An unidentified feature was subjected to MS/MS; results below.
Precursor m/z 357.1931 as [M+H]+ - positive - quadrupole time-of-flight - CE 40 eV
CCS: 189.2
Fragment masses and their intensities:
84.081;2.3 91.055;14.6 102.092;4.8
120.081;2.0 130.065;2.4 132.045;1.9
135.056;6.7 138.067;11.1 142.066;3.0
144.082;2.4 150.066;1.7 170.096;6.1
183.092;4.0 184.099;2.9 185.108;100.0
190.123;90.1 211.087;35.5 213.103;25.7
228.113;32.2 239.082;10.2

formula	C19H24N4O3
smiles	Cn1cc(NC(=O)C(c2ccccc2)N2CCC(O)CC2)cc1C(N)=O
